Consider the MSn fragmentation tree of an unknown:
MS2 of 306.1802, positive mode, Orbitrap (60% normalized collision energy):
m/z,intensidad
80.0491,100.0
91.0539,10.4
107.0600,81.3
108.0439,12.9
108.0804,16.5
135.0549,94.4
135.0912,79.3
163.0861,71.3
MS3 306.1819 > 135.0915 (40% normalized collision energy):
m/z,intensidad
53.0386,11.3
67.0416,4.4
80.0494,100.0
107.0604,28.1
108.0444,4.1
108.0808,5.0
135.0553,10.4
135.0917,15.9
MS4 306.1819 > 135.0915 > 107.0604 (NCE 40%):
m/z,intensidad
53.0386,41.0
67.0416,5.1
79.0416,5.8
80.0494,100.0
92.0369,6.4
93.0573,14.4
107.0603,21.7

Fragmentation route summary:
C16H24N3O3+ -(C8H13NO3)-> C8H11N2+ -(C2H4)-> C6H7N2+
Adduct	[M+H]+
Formula	C16H23N3O3
Smiles	N1(C(=O)c2cn(CC)nc2C2CC2)CCCCC1CC(=O)O
